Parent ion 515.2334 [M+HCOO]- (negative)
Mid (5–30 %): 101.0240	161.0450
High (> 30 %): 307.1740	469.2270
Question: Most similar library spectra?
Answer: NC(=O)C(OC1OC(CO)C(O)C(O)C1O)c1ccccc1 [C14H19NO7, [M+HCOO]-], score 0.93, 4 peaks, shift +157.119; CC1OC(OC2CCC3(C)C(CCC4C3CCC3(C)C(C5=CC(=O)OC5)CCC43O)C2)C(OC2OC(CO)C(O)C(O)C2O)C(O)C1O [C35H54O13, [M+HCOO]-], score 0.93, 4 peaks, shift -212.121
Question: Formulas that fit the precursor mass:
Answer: C23H36F2N4S2 (+0.5 ppm), C26H27FN8 (+2.0 ppm), C18H28F6N8 (+2.3 ppm), C20H38O12 (-2.4 ppm), C24H38O7S (+2.9 ppm); 84 CHNOPSFCl formulas within 5 ppm
Question: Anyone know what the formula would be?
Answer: C20H38O12
Question: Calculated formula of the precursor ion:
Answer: C21H39O14-
Question: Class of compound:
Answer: Fatty acyl glycosides
Question: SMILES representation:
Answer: CC(C)CCC(O)CCOC1OC(CO)C(O)C(O)C1OC1OC(CO)C(O)C(O)C1O
Question: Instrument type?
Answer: Orbitrap ID-X
Question: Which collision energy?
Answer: 20% (normalized)
